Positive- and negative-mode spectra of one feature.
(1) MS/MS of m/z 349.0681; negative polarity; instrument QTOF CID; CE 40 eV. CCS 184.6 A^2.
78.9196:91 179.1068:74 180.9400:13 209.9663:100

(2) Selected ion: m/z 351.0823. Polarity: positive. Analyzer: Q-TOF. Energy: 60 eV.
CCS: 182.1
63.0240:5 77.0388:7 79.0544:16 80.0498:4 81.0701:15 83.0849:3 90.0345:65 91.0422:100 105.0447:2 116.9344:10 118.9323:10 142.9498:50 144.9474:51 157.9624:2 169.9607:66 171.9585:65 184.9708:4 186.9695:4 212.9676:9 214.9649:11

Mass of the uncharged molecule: 350.0754 from 349.0681 as [M-H]-, 350.0750 from 351.0823 as [M+H]+.
formula: C15H19BrN4O
fragments: from the [M+H]+ precursor, 169.9607 C6H5BrN+, 91.0422 C6H5N+, 90.0345 C6H4N+, 81.0701 C6H9+, 77.0388 C6H5+
smiles: c1(CC2CCCCC2)nnc(NCc2cncc(Br)c2)o1
name: N-[(5-bromopyridin-3-yl)methyl]-5-(cyclohexylmethyl)-1,3,4-oxadiazol-2-amine
